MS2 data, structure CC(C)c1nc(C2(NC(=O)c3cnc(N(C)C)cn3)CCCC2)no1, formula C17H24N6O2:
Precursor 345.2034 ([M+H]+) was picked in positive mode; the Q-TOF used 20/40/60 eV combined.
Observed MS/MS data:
345.204, 25
233.140, 26
179.119, 6
167.094, 11
150.067, 100
122.072, 14
95.061, 50
80.037, 13
Ion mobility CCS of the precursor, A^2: 186.6
